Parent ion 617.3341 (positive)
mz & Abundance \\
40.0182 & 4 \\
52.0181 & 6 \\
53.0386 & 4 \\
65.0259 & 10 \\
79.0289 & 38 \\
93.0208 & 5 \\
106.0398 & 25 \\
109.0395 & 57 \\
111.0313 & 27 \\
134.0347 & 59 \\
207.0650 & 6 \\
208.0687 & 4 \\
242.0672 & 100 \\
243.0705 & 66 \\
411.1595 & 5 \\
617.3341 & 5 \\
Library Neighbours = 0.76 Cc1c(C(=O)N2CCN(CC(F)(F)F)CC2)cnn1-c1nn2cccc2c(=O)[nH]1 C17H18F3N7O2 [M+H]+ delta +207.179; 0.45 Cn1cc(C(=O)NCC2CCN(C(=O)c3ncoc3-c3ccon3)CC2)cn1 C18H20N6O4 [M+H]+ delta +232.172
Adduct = [M+Na]+
Candidate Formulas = C25H48ClF5N6O2 (+0.2 ppm), C31H43FN8O3 (+1.1 ppm), C32H60Cl2OS2 (-2.3 ppm), C29H53F2N2O4PS (+2.9 ppm), C35H53ClF2OS (-4.2 ppm); 152 CHNOPSFCl formulas within 5 ppm
Formula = C31H43FN8O3
Fragments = 65.0259 C4H3N+; 53.0386 C4H5+; 52.0181 C3H2N+
Groups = amide; primary amine; aniline nitrogen; benzene ring; aryl fluoride
Smiles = NCCOCCOCCNC(=O)Cc1ccc(Nc2nc(NCc3ccc(F)cc3)nc(NCC3CCCCC3)n2)cc1
Name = AP-III-a4
Instrument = Orbitrap ID-X, MSn scans merged into one pseudo-MS2
Collision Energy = merged NCE 20/40/45/60
